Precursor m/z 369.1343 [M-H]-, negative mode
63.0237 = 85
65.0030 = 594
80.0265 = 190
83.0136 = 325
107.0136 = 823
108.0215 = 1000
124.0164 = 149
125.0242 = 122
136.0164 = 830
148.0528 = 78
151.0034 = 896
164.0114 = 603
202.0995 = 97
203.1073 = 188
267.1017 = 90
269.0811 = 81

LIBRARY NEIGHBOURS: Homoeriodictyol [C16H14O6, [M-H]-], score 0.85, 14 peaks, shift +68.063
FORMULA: C21H22O6
NP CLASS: Shikimates and Phenylpropanoids > Isoflavonoids
SMILES: COc1cc(C2CC(=O)c3c(O)cc(O)cc3O2)cc(CC=C(C)C)c1O
NAME: 5'-Prenylhomoeriodictyol
INSTRUMENT: Orbitrap ID-X
COLLISION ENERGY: 60% (normalized)
